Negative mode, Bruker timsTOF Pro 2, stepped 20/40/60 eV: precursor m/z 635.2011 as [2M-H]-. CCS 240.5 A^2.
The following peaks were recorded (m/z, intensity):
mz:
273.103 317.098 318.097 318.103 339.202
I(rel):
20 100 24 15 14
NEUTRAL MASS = 318.1038
FORMULA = C16H18N2O3S
PRECURSOR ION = C32H35N4O6S2-
